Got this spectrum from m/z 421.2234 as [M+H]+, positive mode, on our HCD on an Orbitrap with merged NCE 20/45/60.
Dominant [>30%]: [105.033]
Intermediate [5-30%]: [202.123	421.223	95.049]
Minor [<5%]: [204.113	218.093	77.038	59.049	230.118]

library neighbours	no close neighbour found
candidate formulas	C24H28N4O3 (0.0 ppm), C21H29FN4O4 (-2.8 ppm), C14H35ClFN6O3P (-4.7 ppm); 52 CHNOPSFCl formulas within 5 ppm
formula	C24H28N4O3
diagnostic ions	105.033 = benzoyl; 77.038 = phenyl
smiles	c1ccccc1C(=O)N1CCCC(C)(C(=O)Nc2nc3ccccc3n2CCOC)C1
